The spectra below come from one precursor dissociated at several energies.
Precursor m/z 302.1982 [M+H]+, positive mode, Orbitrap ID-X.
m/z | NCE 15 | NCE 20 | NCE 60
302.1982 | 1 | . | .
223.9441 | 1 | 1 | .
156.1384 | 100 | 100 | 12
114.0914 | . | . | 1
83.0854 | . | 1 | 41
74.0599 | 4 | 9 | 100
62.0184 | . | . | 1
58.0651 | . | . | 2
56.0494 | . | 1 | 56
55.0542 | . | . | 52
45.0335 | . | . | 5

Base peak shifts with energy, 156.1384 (C9H18NO+) first, then 74.0599 (C3H8NO+) at the top of the ramp.
Main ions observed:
156.1384 C9H18NO+, 83.0854 C6H11+, 74.0599 C3H8NO+, 56.0494 C3H6N+, 55.0542 C4H7+
Proposed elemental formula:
C16H23N5O
SMILES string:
OCCN(Cc1nnnn1-c1ccccc1)C1CCCCC1
